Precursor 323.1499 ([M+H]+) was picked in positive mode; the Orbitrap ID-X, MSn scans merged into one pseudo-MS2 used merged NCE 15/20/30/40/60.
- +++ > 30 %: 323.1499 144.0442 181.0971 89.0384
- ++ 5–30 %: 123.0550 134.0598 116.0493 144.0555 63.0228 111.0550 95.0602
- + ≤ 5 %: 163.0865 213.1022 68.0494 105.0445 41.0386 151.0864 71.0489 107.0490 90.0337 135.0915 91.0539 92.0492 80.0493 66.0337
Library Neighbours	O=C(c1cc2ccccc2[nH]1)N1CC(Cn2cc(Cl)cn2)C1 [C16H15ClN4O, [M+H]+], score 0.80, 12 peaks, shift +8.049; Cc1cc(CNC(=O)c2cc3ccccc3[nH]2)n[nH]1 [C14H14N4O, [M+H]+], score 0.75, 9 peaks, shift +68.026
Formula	C18H18N4O2
Fragments	144.0442 C9H6NO+, 134.0598 C8H8NO+, 123.0550 C6H7N2O+
Name	2-{[1-(1H-indole-6-carbonyl)azetidin-3-yl]methyl}-6-methyl-2,3-dihydropyridazin-3-one
Smiles	Cc1ccc(=O)n(CC2CN(C(=O)c3ccc4cc[nH]c4c3)C2)n1
